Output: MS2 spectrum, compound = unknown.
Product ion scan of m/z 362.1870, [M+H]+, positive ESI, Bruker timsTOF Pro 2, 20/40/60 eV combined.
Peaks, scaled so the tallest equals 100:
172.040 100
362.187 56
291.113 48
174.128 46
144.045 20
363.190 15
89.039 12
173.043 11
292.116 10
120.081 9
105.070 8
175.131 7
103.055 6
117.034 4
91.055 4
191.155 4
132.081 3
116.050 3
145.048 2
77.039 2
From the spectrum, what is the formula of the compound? C22H23N3O2. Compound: 1-oxo-N-[1-phenyl-2-(pyrrolidin-1-yl)ethyl]-1,2-dihydroisoquinoline-4-carboxamide. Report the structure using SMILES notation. O=C(NC(CN1CCCC1)c1ccccc1)c1c[nH]c(=O)c2ccccc12.
